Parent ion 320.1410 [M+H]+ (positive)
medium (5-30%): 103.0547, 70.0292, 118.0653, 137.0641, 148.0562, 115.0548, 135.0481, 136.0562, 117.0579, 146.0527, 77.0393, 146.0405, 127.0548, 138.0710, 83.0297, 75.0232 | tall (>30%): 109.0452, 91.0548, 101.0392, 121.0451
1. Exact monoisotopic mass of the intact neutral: 319.1332
2. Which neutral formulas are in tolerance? C16H18FN3O3 (+1.6 ppm), C13H25ClF3NS (-3.5 ppm), C13H22ClF4NO (+3.5 ppm), C16H18F5N (-6.9 ppm), C11H16F3N7O (-9.8 ppm); 44 CHNOPSFCl formulas within 10 ppm
3. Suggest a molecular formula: C16H18FN3O3
4. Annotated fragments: 121.0451 C8H6F+, 109.0452 C7H6F+, 103.0547 C8H7+
5. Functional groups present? urea; benzene ring; morpholine; aryl fluoride
6. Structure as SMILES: Cc1noc(C)c1NC(=O)N1CCOC(c2ccccc2F)C1
7. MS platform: Bruker timsTOF Pro 2
8. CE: 60 eV
9. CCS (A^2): 176.3
